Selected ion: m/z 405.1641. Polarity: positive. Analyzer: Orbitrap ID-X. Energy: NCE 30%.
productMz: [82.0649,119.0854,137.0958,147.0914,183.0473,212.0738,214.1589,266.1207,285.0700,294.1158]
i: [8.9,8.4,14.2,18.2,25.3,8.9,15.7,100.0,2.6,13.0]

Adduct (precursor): [M+H]+. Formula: C21H25FN2O3S. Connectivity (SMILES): Cc1cc(C)c(S(=O)(=O)N2CCCC(C(=O)Nc3ccccc3F)C2)c(C)c1.
